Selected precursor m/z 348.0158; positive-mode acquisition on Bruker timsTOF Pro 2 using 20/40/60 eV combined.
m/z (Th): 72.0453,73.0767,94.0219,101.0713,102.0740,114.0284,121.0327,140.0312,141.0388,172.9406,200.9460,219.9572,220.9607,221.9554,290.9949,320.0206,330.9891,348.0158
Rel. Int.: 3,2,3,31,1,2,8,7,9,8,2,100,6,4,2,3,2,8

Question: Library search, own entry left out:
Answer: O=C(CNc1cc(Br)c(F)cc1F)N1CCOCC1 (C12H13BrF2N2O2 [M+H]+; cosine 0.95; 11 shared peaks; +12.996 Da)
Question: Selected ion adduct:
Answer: [M+H]+
Question: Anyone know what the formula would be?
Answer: C12H12BrF2N3O2
Question: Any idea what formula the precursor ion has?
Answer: C12H13BrF2N3O2+
Question: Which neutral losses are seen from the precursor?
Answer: CO (carbon monoxide) to 320.0206
Question: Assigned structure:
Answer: O=C1CN(C(=O)CNc2cc(Br)c(F)cc2F)CCN1
